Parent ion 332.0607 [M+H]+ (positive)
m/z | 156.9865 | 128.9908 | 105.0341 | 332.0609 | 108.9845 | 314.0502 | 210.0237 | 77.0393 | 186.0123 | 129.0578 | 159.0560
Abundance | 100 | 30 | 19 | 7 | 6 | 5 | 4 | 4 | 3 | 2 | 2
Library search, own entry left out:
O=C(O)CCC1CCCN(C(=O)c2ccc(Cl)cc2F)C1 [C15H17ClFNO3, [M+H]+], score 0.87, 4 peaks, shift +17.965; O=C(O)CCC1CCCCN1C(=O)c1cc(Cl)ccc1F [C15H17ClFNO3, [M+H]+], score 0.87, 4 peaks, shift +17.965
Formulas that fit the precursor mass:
C18H15Cl2NO (+1.1 ppm), C16H11ClFN3O2 (+3.1 ppm), C8H12F3N5O4S (-8.4 ppm); 83 CHNOPSFCl formulas within 10 ppm
Chemical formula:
C16H11ClFN3O2
Inferred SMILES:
C(=O)(NCc1noc(-c2ccccc2)n1)c1cc(Cl)ccc1F
Which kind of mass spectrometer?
Bruker timsTOF Pro 2
Which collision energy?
stepped 20/40/60 eV
